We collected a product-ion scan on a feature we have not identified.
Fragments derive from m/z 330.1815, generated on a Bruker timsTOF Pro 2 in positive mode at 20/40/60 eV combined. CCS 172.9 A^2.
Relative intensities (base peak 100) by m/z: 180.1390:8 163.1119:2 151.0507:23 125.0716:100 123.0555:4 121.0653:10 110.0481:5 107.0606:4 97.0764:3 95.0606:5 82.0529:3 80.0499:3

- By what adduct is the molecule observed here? [M+H]+
- Formula: C18H23N3O3
- Deduced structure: COc1ccc(CC(C)CNC(=O)Nc2cccn(C)c2=O)cc1
